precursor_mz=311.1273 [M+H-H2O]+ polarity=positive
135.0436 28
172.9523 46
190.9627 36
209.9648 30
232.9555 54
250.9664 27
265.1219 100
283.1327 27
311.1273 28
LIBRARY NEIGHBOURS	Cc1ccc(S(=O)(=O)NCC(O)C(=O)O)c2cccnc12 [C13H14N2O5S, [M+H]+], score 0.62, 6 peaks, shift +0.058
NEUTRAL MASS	328.1311
FORMULA	C19H20O5
FRAGMENTS	283.1327 C18H19O3+; 265.1219 C18H17O2+; 135.0436 C8H7O2+
CLASS	Phenylpropanoids and polyketides > Stilbenes
SMILES	COc1ccc(C(=O)C(CCC(=O)O)c2ccc(OC)cc2)cc1
NAME	4,5-bis(4-methoxyphenyl)-5-oxopentanoic acid
INSTRUMENT	Orbitrap ID-X
COLLISION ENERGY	NCE 20%
